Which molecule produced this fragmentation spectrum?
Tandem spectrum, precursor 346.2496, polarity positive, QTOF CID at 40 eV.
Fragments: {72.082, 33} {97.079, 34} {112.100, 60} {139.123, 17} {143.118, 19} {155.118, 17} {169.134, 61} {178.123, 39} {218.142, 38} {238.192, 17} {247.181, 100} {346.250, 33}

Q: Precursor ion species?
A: [M+H]+
Q: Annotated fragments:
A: 247.181 C15H23N2O+; 169.134 C9H17N2O+; 112.100 C6H12N2+
Q: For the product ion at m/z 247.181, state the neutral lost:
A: C5H9NO
Q: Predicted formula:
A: C20H31N3O2
Q: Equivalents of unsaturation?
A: 7
Q: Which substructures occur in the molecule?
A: lactam; tertiary amine; benzene ring; piperazine
Q: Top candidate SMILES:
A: Cc1ccccc1OCCN1CCN(C2CCN(C(C)C)C2=O)CC1
